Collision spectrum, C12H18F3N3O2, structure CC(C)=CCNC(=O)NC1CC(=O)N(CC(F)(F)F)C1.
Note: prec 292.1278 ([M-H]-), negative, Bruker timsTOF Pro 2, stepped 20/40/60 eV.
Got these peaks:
96.0247  0.09 / 121.0393  0.02 "C6H5N2O-" / 124.0200  0.60 "C6H3FNO-" / 144.0262  1.00 "C6H4F2NO-" / 164.0330  0.53 "C6H5F3NO-" /
272.1231  0.07 "C12H16F2N3O2-" / 292.1285  0.17 "C12H17F3N3O2-"
